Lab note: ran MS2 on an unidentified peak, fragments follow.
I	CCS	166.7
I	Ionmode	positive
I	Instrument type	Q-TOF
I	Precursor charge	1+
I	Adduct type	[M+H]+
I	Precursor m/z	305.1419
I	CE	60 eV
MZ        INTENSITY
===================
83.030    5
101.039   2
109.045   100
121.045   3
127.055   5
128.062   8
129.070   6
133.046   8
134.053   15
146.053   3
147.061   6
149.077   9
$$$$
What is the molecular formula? C15H17FN4O2
Connectivity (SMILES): Cc1nonc1CNC(=O)N1CCCC1c1cccc(F)c1
Compound: 2-(3-fluorophenyl)-N-[(4-methyl-1,2,5-oxadiazol-3-yl)methyl]pyrrolidine-1-carboxamide
